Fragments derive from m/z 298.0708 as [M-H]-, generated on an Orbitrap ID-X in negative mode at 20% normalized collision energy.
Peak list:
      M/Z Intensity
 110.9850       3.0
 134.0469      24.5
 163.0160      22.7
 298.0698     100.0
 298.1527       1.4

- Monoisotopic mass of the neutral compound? 299.0783
- Assign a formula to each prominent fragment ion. 163.0160 C5H8O4P-; 134.0469 C5H4N5-; 110.9850 CH4O4P-
- Neutral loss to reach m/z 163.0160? C5H5N5
- Formula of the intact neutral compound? C10H14N5O4P
- Total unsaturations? 7
- Which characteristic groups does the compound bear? imidazole; pyrimidine
- Report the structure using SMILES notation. Nc1ncc2ncn(CC3(OCP(=O)(O)O)CC3)c2n1
- Identify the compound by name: Besifovir
